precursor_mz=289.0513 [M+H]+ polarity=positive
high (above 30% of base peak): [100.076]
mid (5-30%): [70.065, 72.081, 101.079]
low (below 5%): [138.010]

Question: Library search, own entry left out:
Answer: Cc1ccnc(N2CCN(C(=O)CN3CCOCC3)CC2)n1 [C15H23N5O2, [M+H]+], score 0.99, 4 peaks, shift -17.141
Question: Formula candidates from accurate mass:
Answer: C6H11F3N6S2 (+0.5 ppm), C12H14Cl2N2O2 (+2.7 ppm), C10H12N2O6S (+8.4 ppm); 55 CHNOPSFCl formulas within 10 ppm
Question: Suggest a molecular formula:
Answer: C12H14Cl2N2O2
Question: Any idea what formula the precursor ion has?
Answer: C12H15Cl2N2O2+
Question: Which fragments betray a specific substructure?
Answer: 100.076 = methylene-morpholinium
Question: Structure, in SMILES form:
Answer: O=C(CN1CCOCC1)Nc1cc(Cl)ccc1Cl
Question: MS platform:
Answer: Bruker timsTOF Pro 2
Question: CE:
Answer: 60 eV
Question: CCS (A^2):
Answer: 167.3
